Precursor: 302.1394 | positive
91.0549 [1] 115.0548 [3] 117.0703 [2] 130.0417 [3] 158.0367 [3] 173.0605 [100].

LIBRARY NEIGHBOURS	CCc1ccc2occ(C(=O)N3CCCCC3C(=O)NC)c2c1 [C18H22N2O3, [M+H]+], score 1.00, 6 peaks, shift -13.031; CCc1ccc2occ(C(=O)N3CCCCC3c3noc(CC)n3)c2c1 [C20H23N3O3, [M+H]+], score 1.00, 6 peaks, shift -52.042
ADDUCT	[M+H]+
CANDIDATE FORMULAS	C12H22F3NO2S (-0.7 ppm), C17H19NO4 (+2.4 ppm), C7H21Cl2N9 (+8.1 ppm), C12H17F2N5O2 (-9.7 ppm); 31 CHNOPSFCl formulas within 10 ppm
FORMULA	C17H19NO4
SMILES	CCc1ccc2occ(C(=O)NC3C(=O)OCC3(C)C)c2c1
NAME	N-(4,4-dimethyl-2-oxooxolan-3-yl)-5-ethyl-1-benzofuran-3-carboxamide
INSTRUMENT	Bruker timsTOF Pro 2
COLLISION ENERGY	40 eV
CCS	167.5
